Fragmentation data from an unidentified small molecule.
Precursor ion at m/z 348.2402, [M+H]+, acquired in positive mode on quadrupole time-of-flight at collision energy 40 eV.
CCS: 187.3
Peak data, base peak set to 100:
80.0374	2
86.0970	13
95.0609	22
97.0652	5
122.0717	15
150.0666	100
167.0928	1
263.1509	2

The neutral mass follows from [M+H]+ as 348.2402 - 1.0073 = 347.2329 Da.
Elemental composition C18H29N5O2 (+2.3 ppm, RDBE 7), picked from 13 formulas within 10 ppm.
Reading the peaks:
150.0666 C7H8N3O+, loss of C11H22N2O
122.0717 C6H8N3+, loss of C12H22N2O2
97.0652 C6H9O+, loss of C12H21N5O
86.0970 C5H12N+, loss of C13H18N4O2
Proposed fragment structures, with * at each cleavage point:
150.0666 *C(=O)c1cnc(N(C)C)cn1
122.0717 *c1cnc(N(C)C)cn1
97.0652 *CC1(*)CCOCC1
86.0970 *N1CCCCC1
Final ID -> N(CC1(N2CCCCC2)CCOCC1)C(=O)c1cnc(N(C)C)cn1 | C18H29N5O2
